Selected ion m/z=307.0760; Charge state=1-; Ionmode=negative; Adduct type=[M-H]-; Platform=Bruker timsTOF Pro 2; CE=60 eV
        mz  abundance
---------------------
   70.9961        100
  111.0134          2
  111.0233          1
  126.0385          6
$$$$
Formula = C14H16N2O4S
Fragments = 126.0385 C6H8NS-
Rdbe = 8
Smiles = o1c(CNC(=O)c2sc(CC)nc2C)cc(C)c1C(=O)O
